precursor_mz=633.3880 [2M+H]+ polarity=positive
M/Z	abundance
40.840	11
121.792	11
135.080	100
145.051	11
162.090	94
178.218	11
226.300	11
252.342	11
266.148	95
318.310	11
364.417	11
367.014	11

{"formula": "C17H24N4O2", "smiles": "CC(C)CC1CCCCCN1C(=O)c1ccc2[nH]c(=O)[nH]c2n1", "name": "5-[2-(2-methylpropyl)azepane-1-carbonyl]-1H,2H,3H-imidazo[4,5-b]pyridin-2-one", "instrument": "Bruker timsTOF Pro 2", "collision_energy": "60 eV", "ccs": "231.6"}
